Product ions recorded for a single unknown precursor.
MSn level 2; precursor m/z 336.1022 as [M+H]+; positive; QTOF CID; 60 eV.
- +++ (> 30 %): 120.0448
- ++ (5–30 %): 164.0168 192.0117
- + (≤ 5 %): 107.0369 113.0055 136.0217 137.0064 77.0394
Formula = C15H17N3O4S
Rdbe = 9
Smiles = Cc1ccc(-c2nc(C(=O)N3CCCC(O)(C(N)=O)C3)cs2)o1
